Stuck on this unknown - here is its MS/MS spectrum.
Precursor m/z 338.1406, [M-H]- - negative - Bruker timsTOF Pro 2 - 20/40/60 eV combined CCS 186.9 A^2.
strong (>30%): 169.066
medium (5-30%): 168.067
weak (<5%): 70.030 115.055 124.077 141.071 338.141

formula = C20H21NO4
smiles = O=C(O)C1CCN(C(=O)CCOc2ccccc2-c2ccccc2)C1
